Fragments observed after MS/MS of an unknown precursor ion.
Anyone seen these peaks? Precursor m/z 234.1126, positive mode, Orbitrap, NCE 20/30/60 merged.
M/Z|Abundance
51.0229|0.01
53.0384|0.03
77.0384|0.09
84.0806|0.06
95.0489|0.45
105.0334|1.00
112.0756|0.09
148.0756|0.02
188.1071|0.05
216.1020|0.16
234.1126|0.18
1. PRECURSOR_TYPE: [M+H]+
2. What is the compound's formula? C13H15NO3
3. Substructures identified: carboxylic acid, amide, benzene ring, piperidine
4. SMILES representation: C(=O)(c1ccccc1)N1CCCC(C(=O)O)C1
5. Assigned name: 1-Benzoylpiperidine-3-carboxylic acid
